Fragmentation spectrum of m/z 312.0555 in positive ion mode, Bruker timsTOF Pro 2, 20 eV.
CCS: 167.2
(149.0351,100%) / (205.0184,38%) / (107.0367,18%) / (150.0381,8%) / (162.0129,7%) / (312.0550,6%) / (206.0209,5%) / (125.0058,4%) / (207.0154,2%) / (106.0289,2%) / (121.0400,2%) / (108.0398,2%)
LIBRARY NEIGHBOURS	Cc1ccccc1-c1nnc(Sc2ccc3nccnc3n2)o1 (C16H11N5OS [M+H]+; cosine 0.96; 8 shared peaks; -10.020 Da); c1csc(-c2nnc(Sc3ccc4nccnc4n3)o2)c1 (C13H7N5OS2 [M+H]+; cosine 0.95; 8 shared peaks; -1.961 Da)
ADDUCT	[M+H]+
FORMULA	C14H9N5O2S
SMILES	Cc1occc1-c1nnc(Sc2ccc3nccnc3n2)o1
NAME	2-(2-methylfuran-3-yl)-5-{pyrido[2,3-b]pyrazin-6-ylsulfanyl}-1,3,4-oxadiazole
